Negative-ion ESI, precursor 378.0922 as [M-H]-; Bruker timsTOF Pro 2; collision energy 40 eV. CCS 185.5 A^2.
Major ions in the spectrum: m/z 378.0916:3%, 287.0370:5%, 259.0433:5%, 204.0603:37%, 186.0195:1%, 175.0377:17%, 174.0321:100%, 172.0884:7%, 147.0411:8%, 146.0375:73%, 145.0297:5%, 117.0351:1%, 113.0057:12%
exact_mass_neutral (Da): 379.0991. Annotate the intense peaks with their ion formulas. 287.0370 C13H9N3O3S-, 204.0603 C10H10N3S-, 172.0884 C10H10N3-, 145.0297 C9H5O2-. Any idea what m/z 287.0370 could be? C13H9N3O3S-. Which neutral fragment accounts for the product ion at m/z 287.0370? C7H7. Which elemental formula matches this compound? C20H17N3O3S. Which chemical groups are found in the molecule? phenol; thioether; benzene ring. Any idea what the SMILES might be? Cc1nnc(SCc2cc(=O)oc3cc(O)ccc23)n1Cc1ccccc1. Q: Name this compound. 4-{[(4-benzyl-5-methyl-4H-1,2,4-triazol-3-yl)sulfanyl]methyl}-7-hydroxy-2H-chromen-2-one.
